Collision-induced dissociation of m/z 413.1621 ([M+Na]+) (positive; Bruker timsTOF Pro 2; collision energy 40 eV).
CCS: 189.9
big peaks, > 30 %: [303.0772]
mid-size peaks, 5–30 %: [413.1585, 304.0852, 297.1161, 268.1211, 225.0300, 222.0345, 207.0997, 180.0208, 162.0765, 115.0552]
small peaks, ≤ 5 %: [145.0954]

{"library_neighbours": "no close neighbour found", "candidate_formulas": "C19H26N4O3S (+0.8 ppm), C15H29ClF2N2O5 (-1.1 ppm), C20H27N2O4P (+5.2 ppm), C16H28Cl2N6O (+7.0 ppm), C22H22N4O3 (+9.5 ppm); 106 CHNOPSFCl formulas within 10 ppm", "formula": "C19H26N4O3S", "fragments": "303.0772 C13H16N2NaO3S+; 225.0300 C7H10N2NaO3S+; 162.0765 C7H11N2NaO+", "smiles": "Cc1nn(CCC(=O)N2CCN(S(=O)(=O)c3ccccc3)CC2)c(C)c1C", "name": "1-[4-(benzenesulfonyl)piperazin-1-yl]-3-(3,4,5-trimethyl-1H-pyrazol-1-yl)propan-1-one"}
